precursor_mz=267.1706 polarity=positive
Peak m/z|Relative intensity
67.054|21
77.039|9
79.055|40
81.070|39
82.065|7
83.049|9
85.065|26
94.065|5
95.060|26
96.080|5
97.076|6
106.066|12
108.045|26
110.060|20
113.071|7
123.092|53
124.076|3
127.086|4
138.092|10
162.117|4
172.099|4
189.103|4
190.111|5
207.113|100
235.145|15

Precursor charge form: [M+H]+. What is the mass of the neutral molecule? 266.1630. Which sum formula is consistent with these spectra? C14H22N2O3. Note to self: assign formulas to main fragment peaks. 207.113 C11H15N2O2+, 123.092 C7H11N2+, 79.055 C6H7+. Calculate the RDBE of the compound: 5. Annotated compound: 3-[1-(2-methoxyethyl)cyclobutyl]-5-(oxan-4-yl)-1,2,4-oxadiazole. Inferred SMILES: COCCC1(c2noc(C3CCOCC3)n2)CCC1. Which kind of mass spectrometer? Bruker timsTOF Pro 2. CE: 40 eV. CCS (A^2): 160.4.
